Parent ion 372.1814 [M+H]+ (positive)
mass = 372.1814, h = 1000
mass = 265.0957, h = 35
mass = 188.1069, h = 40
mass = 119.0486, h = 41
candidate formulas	C22H21N5O (-1.3 ppm), C13H27ClFN5O4 (+1.5 ppm), C11H23F2N7O5 (+3.4 ppm), C15H27F2NO7 (-3.9 ppm), C11H23F6N5O2 (-4.0 ppm); 27 CHNOPSFCl formulas within 5 ppm
formula	C22H21N5O
groups	amide; benzene ring; imidazole; pyrazole
smiles	CCc1ncn(C)c1NC(=O)c1cc(-c2ccccc2)n(-c2ccccc2)n1
instrument	Orbitrap ID-X
collision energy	20% (normalized)
